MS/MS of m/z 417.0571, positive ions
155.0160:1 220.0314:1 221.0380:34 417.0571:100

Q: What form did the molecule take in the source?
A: [M+H]+
Q: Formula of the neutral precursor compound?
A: C19H16N2O5S2
Q: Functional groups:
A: amide, sulfone, benzene ring, thiazole
Q: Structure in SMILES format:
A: Cc1ccc(S(=O)(=O)CC(=O)Nc2nc(-c3ccc4c(c3)OCO4)cs2)cc1
Q: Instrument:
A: Orbitrap ID-X
Q: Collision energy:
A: NCE 20
